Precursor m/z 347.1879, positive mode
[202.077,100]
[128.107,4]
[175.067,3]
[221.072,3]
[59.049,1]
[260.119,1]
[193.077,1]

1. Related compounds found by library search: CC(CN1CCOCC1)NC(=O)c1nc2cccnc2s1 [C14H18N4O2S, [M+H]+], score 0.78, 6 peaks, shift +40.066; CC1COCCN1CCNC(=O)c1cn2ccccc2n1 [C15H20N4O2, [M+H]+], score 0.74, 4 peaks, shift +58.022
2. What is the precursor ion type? [M+H]+
3. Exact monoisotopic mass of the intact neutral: 346.1805
4. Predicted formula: C18H23FN4O2
5. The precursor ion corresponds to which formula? C18H24FN4O2+
6. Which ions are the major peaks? 202.077 C11H9FN3+; 128.107 C7H14NO+
7. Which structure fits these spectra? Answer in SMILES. Cc1nc2cc(F)cc(C(=O)NC(C)CN3CCOCC3)c2nc1C
8. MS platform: Orbitrap ID-X
9. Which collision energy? 60% (normalized)
